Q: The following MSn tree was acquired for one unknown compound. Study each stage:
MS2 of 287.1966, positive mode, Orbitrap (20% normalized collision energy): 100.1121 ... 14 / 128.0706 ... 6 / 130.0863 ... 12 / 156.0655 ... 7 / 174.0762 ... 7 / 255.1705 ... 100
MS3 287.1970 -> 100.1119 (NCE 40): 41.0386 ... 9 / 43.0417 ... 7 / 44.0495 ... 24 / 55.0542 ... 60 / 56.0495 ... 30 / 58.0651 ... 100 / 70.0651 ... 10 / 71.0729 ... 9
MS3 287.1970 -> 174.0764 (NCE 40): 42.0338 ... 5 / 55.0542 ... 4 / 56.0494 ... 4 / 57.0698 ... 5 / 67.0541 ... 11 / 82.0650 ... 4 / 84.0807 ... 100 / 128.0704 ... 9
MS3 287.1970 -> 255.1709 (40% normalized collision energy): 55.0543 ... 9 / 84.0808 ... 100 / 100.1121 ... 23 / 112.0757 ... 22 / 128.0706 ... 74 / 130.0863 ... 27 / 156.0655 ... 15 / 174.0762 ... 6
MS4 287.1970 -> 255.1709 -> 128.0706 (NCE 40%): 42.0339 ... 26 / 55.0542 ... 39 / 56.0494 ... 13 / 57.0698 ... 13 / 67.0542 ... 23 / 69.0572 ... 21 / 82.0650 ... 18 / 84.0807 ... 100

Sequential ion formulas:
C14H27N2O4+ -(C8H13NO4)-> C6H14N+
C14H27N2O4+ -(CH4O)-> C13H23N2O3+ -(C7H13NO)-> C6H10NO2+
{"adduct": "[M+H]+", "formula": "C14H26N2O4", "smiles": "CCC(CC)(CNC(=O)N1CCC(C)(C(=O)O)C1)OC"}
